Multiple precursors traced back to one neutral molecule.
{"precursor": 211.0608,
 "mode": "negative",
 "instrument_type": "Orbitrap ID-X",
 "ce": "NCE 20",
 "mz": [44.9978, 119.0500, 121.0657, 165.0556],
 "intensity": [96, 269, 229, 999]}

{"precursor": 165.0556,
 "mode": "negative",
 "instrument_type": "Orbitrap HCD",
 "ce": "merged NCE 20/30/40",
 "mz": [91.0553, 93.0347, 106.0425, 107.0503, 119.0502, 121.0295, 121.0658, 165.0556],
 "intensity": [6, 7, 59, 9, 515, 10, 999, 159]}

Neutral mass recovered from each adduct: 166.0626 from 211.0608 as [M+HCOO]-, 166.0629 from 165.0556 as [M-H]-.
FORMULA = C9H10O3
FRAGMENTS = from the [M+HCOO]- precursor, 165.0556 C9H9O3-, 121.0657 C8H9O-, 119.0500 C8H7O-, 44.9978 CHO2-
CLASS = Phenylpropanoids and polyketides > Phenylpropanoic acids
NAME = 3-(3-hydroxyphenyl)propanoic acid
SMILES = Oc1cccc(CCC(=O)O)c1
